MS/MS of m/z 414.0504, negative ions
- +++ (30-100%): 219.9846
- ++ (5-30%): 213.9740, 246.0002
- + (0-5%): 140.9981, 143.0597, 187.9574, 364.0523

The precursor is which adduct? [M-H]-. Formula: C17H16ClF2N3O3S. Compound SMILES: COc1cc(Cl)ccc1S(=O)(=O)NC(C)c1nc2ccccc2n1C(F)F. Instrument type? Bruker timsTOF Pro 2. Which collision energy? 40 eV. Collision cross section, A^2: 187.4.
